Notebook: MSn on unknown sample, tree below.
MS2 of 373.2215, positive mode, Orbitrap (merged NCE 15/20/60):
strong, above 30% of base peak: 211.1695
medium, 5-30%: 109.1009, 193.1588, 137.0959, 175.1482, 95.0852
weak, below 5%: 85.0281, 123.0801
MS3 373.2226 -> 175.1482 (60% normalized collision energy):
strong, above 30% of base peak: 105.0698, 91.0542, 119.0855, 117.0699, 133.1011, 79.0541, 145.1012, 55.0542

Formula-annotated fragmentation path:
C19H33O7+ -(C6H14O7)-> C13H19+
1. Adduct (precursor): [M+H]+
2. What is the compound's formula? C19H32O7
3. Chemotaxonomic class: Fatty Acyls / Fatty acyl glycosides
4. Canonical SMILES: CC1=C(CCC(C)OC2OC(CO)C(O)C(O)C2O)C(C)(C)CCC1=O
5. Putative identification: Megastigm-5-en-4-one 9-glucoside
